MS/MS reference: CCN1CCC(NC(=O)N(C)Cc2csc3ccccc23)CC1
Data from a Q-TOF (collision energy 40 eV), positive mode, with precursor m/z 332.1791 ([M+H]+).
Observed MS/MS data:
# m/z	Rel. Int.	ion
84.081	4	C5H10N+
110.097	3	C7H12N+
112.112	30	C7H14N+
147.027	100	C9H7S+
155.119	54	C8H15N2O+
